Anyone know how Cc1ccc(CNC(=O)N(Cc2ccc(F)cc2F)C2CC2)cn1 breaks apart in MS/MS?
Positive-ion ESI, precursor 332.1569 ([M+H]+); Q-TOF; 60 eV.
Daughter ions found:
149.072 (0.75) "C8H9N2O+" / 127.036 (0.08) "C7H5F2+" / 121.076 (0.03) "C7H9N2+" / 107.073 (1.00) "C7H9N+" / 106.065 (0.14) "C7H8N+" / 94.065 (0.03) "C6H8N+" / 93.058 (0.02) "C6H7N+" / 92.050 (0.06) "C6H6N+"
CCS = 175.7
